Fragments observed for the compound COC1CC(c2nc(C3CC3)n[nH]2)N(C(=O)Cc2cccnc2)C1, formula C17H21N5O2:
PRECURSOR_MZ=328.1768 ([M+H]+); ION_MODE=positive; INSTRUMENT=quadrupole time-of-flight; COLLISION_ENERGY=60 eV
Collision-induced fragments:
# S [above 30% of base peak]
120.044 [C7H6NO+], 92.050 [C6H6N+], 110.072 [C5H8N3+], 68.050 [C4H6N+]
# M [5-30%]
82.040 [C3H4N3+], 136.087 [C7H10N3+], 78.034 [C5H4N+], 160.088 [C9H10N3+]
